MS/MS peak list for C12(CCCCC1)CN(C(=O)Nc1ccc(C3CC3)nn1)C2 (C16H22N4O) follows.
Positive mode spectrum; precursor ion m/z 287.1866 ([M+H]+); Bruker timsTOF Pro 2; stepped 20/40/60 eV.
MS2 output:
S, over 30% | 287.187 [C16H23N4O+] 162.067 [C8H8N3O+] 126.128 [C8H16N+]
M, 5 to 30% | 119.061 [C7H7N2+] 109.101 [C8H13+] 95.086 [C7H11+] 92.049 [C6H6N+] 81.070 [C6H9+] 67.054 [C5H7+]
W, up to 5% | 136.052 [C6H6N3O+] 135.056 79.054 [C6H7+] 79.029 [C4H3N2+]
